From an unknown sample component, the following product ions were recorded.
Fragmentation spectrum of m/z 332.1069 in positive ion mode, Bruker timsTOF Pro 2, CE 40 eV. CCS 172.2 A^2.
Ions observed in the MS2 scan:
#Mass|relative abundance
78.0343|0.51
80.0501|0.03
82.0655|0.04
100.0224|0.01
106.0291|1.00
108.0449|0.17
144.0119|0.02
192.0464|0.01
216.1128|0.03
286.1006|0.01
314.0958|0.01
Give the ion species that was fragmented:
[M+H]+
Based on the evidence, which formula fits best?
C16H17N3O3S
Write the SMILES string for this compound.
Cc1nc(C2CCN(C(=O)c3cccnc3)CC2)sc1C(=O)O
